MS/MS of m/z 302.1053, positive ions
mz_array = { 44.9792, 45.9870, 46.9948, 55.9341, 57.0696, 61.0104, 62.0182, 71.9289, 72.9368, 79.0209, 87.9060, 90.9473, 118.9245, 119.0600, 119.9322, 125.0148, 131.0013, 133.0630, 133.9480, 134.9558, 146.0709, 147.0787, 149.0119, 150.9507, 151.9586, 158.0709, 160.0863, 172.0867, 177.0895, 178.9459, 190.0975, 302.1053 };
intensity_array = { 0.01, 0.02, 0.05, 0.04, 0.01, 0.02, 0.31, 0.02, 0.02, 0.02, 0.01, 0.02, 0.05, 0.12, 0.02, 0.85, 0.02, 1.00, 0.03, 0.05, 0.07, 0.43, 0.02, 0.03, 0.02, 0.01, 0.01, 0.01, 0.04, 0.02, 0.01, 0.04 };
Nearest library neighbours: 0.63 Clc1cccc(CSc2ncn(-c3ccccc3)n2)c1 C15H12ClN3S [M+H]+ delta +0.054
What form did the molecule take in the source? [M+H]+
Determine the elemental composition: C16H16ClN3O
Identify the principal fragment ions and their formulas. 177.0895 C9H11N3O+; 147.0787 C8H9N3+; 146.0709 C8H8N3+; 133.0630 C7H7N3+; 125.0148 C7H6Cl+; 119.0600 C7H7N2+
Suggested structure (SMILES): OCCNc1nc2ccccc2n1Cc1cccc(Cl)c1
MS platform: Orbitrap ID-X
Collision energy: NCE 45
